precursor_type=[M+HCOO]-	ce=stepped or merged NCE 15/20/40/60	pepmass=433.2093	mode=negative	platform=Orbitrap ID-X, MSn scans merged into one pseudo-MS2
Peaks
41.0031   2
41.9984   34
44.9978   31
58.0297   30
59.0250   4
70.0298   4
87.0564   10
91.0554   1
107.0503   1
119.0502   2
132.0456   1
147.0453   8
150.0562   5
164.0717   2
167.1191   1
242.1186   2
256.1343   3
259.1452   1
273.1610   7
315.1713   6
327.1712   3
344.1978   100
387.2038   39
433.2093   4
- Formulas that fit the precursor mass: C20H28N4O4 (+0.1 ppm), C19H32O8 (+3.6 ppm), C17H34F2O5S (+4.1 ppm); 36 CHNOPSFCl formulas within 5 ppm
- What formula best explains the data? C20H28N4O4
- What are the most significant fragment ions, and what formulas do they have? 387.2038 C20H27N4O4-, 344.1978 C19H26N3O3-, 41.9984 CNO-
- Losses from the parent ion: CH2O2 (formic acid from the adduct) to 387.2038
- Any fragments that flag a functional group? 41.9984 = cyanate
- Inferred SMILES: COc1cc(C)ccc1C(=O)N1CCC2(NC(=O)CCNC(N)=O)CCCC12
- Title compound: 3-(carbamoylamino)-N-[1-(2-methoxy-4-methylbenzoyl)-octahydrocyclopenta[b]pyrrol-3a-yl]propanamide
